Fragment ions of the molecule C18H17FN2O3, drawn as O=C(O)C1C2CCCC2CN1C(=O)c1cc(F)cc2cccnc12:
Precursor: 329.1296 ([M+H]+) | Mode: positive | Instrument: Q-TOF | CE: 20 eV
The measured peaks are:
+++ [>30%]: 329.130,283.125,174.036 | ++ [5-30%]: 192.046,110.097 | + [<5%]: 311.119,272.069,193.101
